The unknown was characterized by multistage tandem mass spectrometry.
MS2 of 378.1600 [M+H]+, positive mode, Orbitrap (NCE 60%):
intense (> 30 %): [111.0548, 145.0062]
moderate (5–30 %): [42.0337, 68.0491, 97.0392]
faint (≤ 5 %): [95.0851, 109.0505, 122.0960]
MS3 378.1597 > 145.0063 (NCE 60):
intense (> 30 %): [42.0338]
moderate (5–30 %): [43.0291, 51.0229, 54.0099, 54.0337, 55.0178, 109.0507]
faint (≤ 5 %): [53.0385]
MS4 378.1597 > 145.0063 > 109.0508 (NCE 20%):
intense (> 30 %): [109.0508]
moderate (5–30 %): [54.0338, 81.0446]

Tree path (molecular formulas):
C17H24N5O3S+ -(C13H19N3O)-> C4H5N2O2S+
Formula: C17H23N5O3S
Smiles: Cc1ccnc(OCC23CCCC2CN(S(=O)(=O)c2cnn(C)c2)C3)n1
